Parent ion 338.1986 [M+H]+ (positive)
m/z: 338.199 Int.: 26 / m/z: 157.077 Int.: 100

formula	C19H23N5O
groups	tertiary amine; benzene ring; morpholine; pyrazole
smiles	Cc1cnn(CC2CN(Cc3ccc(-n4cccn4)cc3)CCO2)c1
instrument	Bruker timsTOF Pro 2
collision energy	20 eV
ccs	183.5
